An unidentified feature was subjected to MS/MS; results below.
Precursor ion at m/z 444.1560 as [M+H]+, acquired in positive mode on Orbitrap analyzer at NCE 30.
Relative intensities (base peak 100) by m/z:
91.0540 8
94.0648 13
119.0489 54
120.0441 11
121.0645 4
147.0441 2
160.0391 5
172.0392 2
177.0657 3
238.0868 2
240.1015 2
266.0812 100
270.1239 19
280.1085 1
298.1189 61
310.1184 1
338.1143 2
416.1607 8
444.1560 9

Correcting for [M+H]+, the parent compound comes out at 444.1560 - 1.0073 = 443.1487 Da.
The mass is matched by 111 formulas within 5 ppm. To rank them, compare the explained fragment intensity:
C18H21N9O3S -0.2 ppm, 100%
C17H23ClFN7O4 +0.7 ppm, 100%
C16H23FN7O5P +1.1 ppm, 100%
C22H22FN3O6 -1.2 ppm, 100%
C25H21N3O5 +1.4 ppm, 100%
Rather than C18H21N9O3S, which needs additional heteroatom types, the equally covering C25H21N3O5 is selected (+1.4 ppm, RDBE 17).
Here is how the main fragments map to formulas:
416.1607 C24H22N3O4+, loss of carbon monoxide (CO)
298.1189 C16H16N3O3+, loss of C9H6O2
270.1239 C15H16N3O2+, loss of C10H6O3
266.0812 C16H12NO3+, loss of C9H10N2O2
160.0391 C9H6NO2+, loss of C16H16N2O3
120.0441 C7H6NO+, loss of C18H16N2O4
119.0489 C8H7O+, loss of C17H15N3O4
94.0648 C6H8N+, loss of C19H14N2O5
91.0540 C7H7+, loss of C18H15N3O5; benzyl/tropylium
Substructures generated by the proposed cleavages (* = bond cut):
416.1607 *Nc1cc(NC(=O)c2cccc(NC(=O)C3Cc4ccccc4O3)c2)ccc1OC(*)C
298.1189 *Nc1cccc(C(=O)Nc2ccc3c(c2)NC(=O)C(C)O3)c1
266.0812 *C(=O)c1cccc(NC(=O)C2Cc3ccccc3O2)c1
119.0489 *C1Cc2ccccc2O1
Match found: C25H21N3O5 / CC1Oc2ccc(NC(=O)c3cccc(NC(=O)C4Cc5ccccc5O4)c3)cc2NC1=O
